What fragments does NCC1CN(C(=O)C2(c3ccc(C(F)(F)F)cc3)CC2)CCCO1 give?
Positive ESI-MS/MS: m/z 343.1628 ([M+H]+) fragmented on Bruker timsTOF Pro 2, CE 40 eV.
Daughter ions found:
326.1365 -> 2 = C17H19F3NO2+
213.0527 -> 6 = C11H8F3O+
185.0579 -> 100 = C10H8F3+
165.0519 -> 29
116.0628 -> 2
114.0921 -> 3 = C6H12NO+
